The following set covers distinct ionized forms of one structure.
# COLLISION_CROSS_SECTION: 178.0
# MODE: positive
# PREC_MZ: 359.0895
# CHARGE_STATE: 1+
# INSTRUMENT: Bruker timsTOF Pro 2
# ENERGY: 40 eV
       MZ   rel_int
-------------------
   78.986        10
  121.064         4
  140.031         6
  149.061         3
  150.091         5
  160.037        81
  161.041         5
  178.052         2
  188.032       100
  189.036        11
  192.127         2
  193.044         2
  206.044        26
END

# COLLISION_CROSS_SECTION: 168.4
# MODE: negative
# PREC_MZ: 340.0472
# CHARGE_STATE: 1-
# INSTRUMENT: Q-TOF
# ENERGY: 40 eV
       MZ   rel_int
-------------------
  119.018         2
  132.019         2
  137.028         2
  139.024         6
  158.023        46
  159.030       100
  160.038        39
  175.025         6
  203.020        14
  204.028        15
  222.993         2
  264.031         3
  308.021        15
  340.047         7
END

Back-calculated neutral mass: 341.0557 from 359.0895 as [M+NH4]+, 341.0545 from 340.0472 as [M-H]-.
FORMULA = C12H14F3NO5S
FRAGMENTS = from the [M-H]- precursor, 308.021 C11H9F3NO4S-; 204.028 C8H5F3NO2-; 160.038 C7H5F3N-; 158.023 C7H3F3N-
SMILES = COC(C)CS(=O)(=O)Nc1cc(C(=O)O)cc(C(F)(F)F)c1
